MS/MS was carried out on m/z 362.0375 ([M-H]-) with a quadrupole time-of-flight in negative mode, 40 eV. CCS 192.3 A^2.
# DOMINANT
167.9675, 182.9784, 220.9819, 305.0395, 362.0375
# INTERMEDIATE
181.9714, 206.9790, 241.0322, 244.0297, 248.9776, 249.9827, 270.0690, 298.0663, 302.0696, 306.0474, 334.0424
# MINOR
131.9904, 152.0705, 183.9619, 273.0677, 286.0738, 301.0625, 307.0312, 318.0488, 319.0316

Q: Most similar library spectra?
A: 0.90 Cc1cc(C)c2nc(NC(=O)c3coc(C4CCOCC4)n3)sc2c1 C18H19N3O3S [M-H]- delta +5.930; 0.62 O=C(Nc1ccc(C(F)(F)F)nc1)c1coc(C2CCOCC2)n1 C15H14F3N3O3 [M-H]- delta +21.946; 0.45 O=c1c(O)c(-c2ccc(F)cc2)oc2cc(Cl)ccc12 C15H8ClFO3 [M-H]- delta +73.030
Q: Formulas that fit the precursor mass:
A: C9H13F4N5O2S2 (+0.3 ppm), C16H14ClN3O3S (+0.9 ppm), C21H11ClFNO2 (-4.0 ppm), C13H13Cl2F2N5O (-4.8 ppm), C16H13NO7S (+9.7 ppm); 138 CHNOPSFCl formulas within 10 ppm
Q: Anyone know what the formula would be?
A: C16H14ClN3O3S
Q: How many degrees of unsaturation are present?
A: 11
Q: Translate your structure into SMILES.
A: O=C(Nc1nc2ccc(Cl)cc2s1)c1coc(C2CCOCC2)n1
